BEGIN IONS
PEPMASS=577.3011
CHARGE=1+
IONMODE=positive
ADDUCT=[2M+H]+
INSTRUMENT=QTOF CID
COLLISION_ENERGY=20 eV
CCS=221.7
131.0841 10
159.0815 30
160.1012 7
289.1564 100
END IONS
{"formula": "C16H20N2O3", "groups": "amide; alcohol; secondary amine; benzene ring; pyrrolidine; furan", "smiles": "Cc1c(C(C)NC(=O)C2CC(O)CN2)oc2ccccc12"}
